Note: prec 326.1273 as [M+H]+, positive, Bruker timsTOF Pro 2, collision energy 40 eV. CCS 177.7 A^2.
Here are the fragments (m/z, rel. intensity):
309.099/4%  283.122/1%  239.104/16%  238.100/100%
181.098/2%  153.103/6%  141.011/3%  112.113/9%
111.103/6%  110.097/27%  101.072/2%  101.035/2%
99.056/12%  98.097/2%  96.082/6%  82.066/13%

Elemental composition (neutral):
C15H20ClN3O3
Structure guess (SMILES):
NC(=O)NC(=O)CN1CCCC(COc2ccccc2Cl)C1
